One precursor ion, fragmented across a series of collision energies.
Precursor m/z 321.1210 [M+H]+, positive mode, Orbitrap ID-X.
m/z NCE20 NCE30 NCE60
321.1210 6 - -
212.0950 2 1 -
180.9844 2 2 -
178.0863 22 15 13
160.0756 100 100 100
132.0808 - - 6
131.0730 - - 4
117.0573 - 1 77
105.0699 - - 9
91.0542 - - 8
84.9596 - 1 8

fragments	160.0756 C10H10NO+; 117.0573 C8H7N+
formula	C17H15F3N2O
smiles	CC1(C)Nc2ccccc2C(=O)N1c1cccc(C(F)(F)F)c1
name	2,2-Dimethyl-3-[3-(trifluoromethyl)phenyl]-2,3-dihydro-4(1H)-quinazolinone
